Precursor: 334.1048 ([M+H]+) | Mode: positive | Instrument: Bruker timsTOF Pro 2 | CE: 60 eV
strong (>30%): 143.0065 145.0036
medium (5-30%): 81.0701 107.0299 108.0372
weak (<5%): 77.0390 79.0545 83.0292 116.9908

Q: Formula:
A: C15H21ClFNO2S
Q: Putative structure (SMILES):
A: C1CC(CNC(CC)c2cccc(Cl)c2F)CCS1(=O)=O
Q: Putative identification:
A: 4-({[1-(3-chloro-2-fluorophenyl)propyl]amino}methyl)-1lambda6-thiane-1,1-dione
